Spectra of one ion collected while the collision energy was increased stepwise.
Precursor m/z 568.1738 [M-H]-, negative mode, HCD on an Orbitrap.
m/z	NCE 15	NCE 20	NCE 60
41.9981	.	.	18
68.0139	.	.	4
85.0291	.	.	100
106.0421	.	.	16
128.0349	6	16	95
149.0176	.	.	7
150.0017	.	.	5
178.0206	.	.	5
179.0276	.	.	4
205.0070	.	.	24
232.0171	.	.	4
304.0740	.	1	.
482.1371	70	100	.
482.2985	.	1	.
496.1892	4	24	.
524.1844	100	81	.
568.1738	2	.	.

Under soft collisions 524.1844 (C27H30N3O6S-) leads; under hard collisions 85.0291 (C4H5O2-) leads.
- Proposed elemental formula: C28H31N3O8S
- Translate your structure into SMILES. COc1ccccc1C(Cn1c(=O)n(C(C)(C)C(=O)O)c(=O)c2c(C)c(-c3ncco3)sc21)OC1CCOCC1
- Compound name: Firsocostat
